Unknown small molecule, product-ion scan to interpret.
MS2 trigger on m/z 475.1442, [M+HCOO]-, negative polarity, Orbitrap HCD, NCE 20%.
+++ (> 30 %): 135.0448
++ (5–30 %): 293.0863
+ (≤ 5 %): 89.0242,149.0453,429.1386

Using [M+HCOO]-, the arithmetic 475.1442 - 44.9982 gives 430.1460 Da for M.
Filtering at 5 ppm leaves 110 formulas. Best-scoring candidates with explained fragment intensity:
C12H23FN6O10 +0.1 ppm, 100%
C16H18N10O5 -0.4 ppm, 100%
C19H26O11 -3.5 ppm, 100%
Coverage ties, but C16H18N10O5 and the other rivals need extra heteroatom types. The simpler C19H26O11 is right (-3.5 ppm; RDBE 7).
Consistent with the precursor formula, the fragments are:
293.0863 C11H17O9-, loss of C9H10O4
135.0448 C8H7O2-, loss of C12H20O11
Substructure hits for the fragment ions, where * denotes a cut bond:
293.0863 *C1OC(COC2OCC(O)C(O)C2O)C(O)C(O)C1O
135.0448 *Oc1ccc(C(C)=O)cc1
It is Bungeiside C, C19H26O11; SMILES string CC(=O)c1ccc(OC2OC(COC3OCC(O)C(O)C3O)C(O)C(O)C2O)cc1.
